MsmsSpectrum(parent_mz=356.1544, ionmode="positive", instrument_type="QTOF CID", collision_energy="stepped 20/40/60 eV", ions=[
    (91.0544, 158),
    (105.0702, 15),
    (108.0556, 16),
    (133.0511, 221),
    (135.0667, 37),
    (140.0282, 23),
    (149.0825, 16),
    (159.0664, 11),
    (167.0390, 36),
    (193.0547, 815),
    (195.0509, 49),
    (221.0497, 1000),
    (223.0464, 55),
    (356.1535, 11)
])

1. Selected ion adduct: [M+H]+
2. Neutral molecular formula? C18H21N5OS
3. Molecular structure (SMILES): C(C)N(Cc1ccccc1)C(=O)C(C)Sc1ncnc2c1cnn2C
4. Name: N-benzyl-N-ethyl-2-({1-methyl-1H-pyrazolo[3,4-d]pyrimidin-4-yl}sulfanyl)propanamide
